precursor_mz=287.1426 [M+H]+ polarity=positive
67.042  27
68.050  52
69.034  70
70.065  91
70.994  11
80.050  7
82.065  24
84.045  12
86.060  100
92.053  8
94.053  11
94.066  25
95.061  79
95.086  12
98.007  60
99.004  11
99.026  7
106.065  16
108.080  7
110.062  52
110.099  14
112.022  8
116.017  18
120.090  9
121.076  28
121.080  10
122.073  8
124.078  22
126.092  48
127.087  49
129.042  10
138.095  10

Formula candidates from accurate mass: C13H22N2O3S (+0.7 ppm), C21H18O (-1.5 ppm), C10H24Cl2N4O (+9.1 ppm); 30 CHNOPSFCl formulas within 10 ppm. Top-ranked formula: C13H22N2O3S. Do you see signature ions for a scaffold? 70.065 = pyrrolinium (proline/pyrrolidine immonium). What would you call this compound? 1'-cyclobutylmethanesulfonyl-[1,3'-bipyrrolidin]-2-one. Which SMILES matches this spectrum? O=C1CCCN1C1CCN(S(=O)(=O)CC2CCC2)C1. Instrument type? Bruker timsTOF Pro 2. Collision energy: 60 eV. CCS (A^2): 163.2.
